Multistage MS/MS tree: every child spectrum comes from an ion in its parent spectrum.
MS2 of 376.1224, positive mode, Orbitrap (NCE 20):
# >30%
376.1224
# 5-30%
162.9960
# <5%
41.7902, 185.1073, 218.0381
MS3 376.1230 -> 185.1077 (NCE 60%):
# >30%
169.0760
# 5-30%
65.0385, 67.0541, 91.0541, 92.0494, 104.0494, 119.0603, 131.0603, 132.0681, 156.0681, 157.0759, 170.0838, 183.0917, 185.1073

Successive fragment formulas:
C20H18N5OS+ -(C8H5N3OS)-> C12H13N2+
1. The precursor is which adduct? [M+H]+
2. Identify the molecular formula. C20H17N5OS
3. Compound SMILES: O=C(c1ccc2nsnc2c1)N1CC(n2c(C3CC3)nc3ccccc32)C1
